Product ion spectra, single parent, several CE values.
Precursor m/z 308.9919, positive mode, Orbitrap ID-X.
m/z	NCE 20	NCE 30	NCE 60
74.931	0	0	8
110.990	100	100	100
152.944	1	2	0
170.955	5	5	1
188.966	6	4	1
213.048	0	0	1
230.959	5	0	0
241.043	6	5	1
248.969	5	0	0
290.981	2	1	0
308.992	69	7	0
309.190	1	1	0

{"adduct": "[M+H]+", "fragments": "110.990 C5H3OS+", "formula": "C13H9ClN2OS2", "smiles": "c1csc(C(=O)Nc2nc3cc(Cl)c(C)cc3s2)c1"}
